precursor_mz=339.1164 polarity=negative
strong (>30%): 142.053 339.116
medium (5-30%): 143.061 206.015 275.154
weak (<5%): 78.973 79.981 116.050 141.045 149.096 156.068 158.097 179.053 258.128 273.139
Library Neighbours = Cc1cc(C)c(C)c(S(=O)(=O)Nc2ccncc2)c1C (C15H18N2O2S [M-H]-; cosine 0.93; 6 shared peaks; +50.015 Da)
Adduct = [M-H]-
Formula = C19H20N2O2S
Precursor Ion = C19H19N2O2S-
Fragments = 206.015 C9H6N2O2S-; 143.061 C9H7N2-; 142.053 C9H6N2-; 141.045 C9H5N2-; 79.981 H2NO2S-
Smiles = Cc1cc(C)c(C)c(S(=O)(=O)Nc2cnc3ccccc3c2)c1C
Instrument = Orbitrap ID-X
Collision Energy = 45% (normalized)
